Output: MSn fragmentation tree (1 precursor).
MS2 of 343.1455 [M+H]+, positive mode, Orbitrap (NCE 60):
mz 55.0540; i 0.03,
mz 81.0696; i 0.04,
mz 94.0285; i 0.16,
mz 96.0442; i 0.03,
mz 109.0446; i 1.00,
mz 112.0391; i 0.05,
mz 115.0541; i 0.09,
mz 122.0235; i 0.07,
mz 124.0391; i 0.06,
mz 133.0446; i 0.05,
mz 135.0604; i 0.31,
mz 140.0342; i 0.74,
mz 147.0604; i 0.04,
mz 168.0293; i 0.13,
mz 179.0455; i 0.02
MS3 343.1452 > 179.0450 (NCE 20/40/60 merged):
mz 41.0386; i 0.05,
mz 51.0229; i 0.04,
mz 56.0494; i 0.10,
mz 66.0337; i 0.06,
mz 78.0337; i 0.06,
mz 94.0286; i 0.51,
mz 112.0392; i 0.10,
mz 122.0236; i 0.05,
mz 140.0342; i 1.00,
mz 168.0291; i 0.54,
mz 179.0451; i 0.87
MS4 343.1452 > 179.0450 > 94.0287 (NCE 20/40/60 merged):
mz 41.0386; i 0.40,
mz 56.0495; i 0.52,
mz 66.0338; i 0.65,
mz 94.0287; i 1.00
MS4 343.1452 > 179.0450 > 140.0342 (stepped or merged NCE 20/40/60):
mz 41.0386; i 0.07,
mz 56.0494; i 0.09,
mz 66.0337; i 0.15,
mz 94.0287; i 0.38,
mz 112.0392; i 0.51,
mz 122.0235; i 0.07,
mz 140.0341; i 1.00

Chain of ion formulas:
C19H20FN2O3+ -(C11H13F)-> C8H7N2O3+ -(C3H3NO2)-> C5H4NO+
C19H20FN2O3+ -(C11H13F)-> C8H7N2O3+ -(C2HN)-> C6H6NO3+
{"formula": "C19H19FN2O3", "smiles": "O=C(O)c1cccc(C(=O)N2CCCCC2Cc2ccc(F)cc2)n1"}
